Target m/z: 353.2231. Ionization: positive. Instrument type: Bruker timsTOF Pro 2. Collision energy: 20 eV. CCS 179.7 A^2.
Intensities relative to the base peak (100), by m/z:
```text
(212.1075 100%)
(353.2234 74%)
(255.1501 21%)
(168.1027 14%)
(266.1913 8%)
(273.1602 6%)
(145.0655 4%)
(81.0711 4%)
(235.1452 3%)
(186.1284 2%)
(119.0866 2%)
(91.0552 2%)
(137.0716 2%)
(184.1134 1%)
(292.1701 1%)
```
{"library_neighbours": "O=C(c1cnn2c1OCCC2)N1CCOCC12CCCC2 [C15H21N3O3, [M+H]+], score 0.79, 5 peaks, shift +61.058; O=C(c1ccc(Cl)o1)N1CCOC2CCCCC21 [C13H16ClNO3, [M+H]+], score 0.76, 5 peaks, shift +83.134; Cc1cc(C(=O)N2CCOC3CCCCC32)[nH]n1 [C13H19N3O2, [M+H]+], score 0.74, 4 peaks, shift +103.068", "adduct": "[M+H]+", "formula": "C22H28N2O2", "fragments": "273.1602 C16H21N2O2+, 255.1501 C16H19N2O+, 235.1452 C13H19N2O2+, 212.1075 C14H14NO+, 168.1027 C9H14NO2+, 81.0711 C6H9+", "smiles": "CC(Cc1ccccc1)n1cccc1C(=O)N1CCOCC12CCCC2"}
